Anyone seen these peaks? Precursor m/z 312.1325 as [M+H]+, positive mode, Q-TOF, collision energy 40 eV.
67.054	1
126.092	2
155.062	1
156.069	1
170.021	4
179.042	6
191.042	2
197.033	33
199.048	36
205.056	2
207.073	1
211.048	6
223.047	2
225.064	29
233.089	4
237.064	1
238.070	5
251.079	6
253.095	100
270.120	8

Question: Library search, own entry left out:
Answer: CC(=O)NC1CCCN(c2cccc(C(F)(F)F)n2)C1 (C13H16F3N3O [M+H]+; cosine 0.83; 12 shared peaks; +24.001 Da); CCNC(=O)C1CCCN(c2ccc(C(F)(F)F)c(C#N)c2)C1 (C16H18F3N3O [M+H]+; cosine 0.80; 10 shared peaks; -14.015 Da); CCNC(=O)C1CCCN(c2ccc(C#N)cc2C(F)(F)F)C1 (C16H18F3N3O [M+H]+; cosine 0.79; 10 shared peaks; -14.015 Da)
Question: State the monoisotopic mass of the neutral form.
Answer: 311.1245
Question: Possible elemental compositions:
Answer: C7H18ClF4N7 (+1.3 ppm), C15H16F3N3O (+2.2 ppm), C12H20F3N3OS (-8.7 ppm); 36 CHNOPSFCl formulas within 10 ppm
Question: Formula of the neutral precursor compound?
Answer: C15H16F3N3O
Question: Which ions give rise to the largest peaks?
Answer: 270.120 C13H15F3N3+; 253.095 C13H12F3N2+; 225.064 C11H8F3N2+; 199.048 C9H6F3N2+; 197.033 C9H4F3N2+
Question: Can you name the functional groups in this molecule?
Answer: amide; aniline nitrogen; nitrile; benzene ring; piperidine; trifluoromethyl
Question: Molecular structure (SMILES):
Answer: CC(=O)NC1CCN(c2ccc(C#N)c(C(F)(F)F)c2)CC1
Question: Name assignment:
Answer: N-{1-[4-cyano-3-(trifluoromethyl)phenyl]piperidin-4-yl}acetamide
